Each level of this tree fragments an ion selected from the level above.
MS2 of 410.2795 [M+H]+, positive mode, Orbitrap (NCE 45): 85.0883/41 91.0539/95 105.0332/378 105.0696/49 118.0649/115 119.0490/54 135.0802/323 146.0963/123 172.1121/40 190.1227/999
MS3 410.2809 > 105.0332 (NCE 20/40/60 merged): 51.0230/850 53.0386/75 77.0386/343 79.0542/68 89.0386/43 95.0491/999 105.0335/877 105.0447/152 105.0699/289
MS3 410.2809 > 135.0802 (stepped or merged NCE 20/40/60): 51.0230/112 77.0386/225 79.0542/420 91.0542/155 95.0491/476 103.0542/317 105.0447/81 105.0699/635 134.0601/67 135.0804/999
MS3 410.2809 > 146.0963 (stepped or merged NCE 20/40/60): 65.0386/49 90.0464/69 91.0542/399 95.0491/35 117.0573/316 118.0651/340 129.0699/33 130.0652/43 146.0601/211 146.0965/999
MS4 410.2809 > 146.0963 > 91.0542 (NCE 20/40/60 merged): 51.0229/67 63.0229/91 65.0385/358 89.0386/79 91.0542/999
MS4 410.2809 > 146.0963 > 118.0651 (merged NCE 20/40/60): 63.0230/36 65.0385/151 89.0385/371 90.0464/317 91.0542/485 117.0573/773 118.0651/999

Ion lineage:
C25H36N3O2+ -(C18H31N3O)-> C7H5O+
C25H36N3O2+ -(C16H25N3O)-> C9H11O+
C25H36N3O2+ -(C15H24N2O2)-> C10H12N+ -(C3H5N)-> C7H7+
C25H36N3O2+ -(C15H24N2O2)-> C10H12N+ -(C2H4)-> C8H8N+
1. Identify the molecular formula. C25H35N3O2
2. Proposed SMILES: c1cccc(CCN(C(=O)c2ccc(CN(CC)CC)cc2)C2CCNC2)c1OC
